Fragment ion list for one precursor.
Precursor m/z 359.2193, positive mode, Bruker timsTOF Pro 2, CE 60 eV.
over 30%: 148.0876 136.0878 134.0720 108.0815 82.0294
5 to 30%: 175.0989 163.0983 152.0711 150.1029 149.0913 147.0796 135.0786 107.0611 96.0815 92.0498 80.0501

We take [M+H]+, so the intact neutral weighs 359.2193 - 1.0073 = 358.2120 Da.
Even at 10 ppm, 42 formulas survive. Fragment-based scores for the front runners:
C18H26N6O2 +0.8 ppm, 97%
C15H27FN6O3 -2.4 ppm, 95%
C13H27ClN10 +3.2 ppm, 80%
C16H31N4O3P -3.8 ppm, 91%
C15H30N6O2S -8.6 ppm, 95%
Best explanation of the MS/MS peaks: C18H26N6O2 (+0.8 ppm, RDBE 9).
MS2 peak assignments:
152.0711 C8H10NO2+, loss of C10H17N5
148.0876 C8H10N3+, loss of C10H17N3O2
136.0878 C7H10N3+, loss of C11H17N3O2
134.0720 C7H8N3+, loss of C11H19N3O2
108.0815 C7H10N+, loss of C11H17N5O2
96.0815 C6H10N+, loss of C12H17N5O2
82.0294 C4H4NO+, loss of C14H23N5O
Assigned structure CCCc1onc(C)c1C(=O)N1CC2(CN(C)CC2c2nnc(C)[nH]2)C1; molecular formula C18H26N6O2.
